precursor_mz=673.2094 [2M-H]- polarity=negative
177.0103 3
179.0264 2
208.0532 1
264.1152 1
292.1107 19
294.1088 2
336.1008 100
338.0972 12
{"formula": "C17H20ClNO4", "precursor_ion": "C34H39Cl2N2O8-", "smiles": "O=C(O)CN(C(=O)C1CC1c1cccc(Cl)c1)C1CCOCC1", "instrument": "Bruker timsTOF Pro 2", "collision_energy": "40 eV", "ccs": "254.1"}
